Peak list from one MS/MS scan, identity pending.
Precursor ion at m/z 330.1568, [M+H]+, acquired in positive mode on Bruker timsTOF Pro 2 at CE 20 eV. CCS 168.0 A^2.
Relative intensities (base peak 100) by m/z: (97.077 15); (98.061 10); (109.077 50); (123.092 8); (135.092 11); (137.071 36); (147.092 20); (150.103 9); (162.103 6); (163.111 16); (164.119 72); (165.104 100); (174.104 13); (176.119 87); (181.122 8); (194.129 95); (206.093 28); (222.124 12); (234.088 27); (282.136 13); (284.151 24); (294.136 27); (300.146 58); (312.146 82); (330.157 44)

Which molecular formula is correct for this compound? C16H19N5O3. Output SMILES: Cc1nn(C)cc1C1OCCC1NCc1nc(-c2ccco2)no1.
